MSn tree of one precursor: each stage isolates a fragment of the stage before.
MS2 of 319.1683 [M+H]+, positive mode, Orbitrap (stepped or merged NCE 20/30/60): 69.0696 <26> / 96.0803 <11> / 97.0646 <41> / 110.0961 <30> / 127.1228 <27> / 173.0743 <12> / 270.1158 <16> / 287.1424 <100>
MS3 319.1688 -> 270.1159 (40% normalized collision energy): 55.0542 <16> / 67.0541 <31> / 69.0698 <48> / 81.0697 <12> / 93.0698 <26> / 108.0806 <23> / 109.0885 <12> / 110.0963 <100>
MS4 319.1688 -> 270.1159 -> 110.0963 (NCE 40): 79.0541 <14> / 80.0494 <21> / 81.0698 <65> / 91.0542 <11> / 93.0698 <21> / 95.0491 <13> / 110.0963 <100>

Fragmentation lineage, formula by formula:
C14H27N2O4S+ -(CH7NO)-> C13H20NO3S+ -(C6H8O3S)-> C7H12N+
Formula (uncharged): C14H26N2O4S
Predicted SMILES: COC1(CS(=O)(=O)N2CC3CCCC3(N)C2)CCOCC1
